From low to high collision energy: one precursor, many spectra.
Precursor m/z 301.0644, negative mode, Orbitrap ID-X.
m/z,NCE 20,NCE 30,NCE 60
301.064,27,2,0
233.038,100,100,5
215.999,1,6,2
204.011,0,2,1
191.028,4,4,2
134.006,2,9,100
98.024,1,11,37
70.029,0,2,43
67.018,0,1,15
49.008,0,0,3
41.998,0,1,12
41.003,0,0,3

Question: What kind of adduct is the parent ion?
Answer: [M-H]-
Question: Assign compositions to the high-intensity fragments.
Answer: 233.038 C11H9N2O2S-; 98.024 C4H4NO2-; 70.029 C3H4NO-; 67.018 C4H3O-; 41.998 CNO-
Question: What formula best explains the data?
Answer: C15H14N2O3S
Question: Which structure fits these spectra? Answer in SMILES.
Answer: CC(O)(CNC(=O)c1ccc2ncsc2c1)c1ccco1
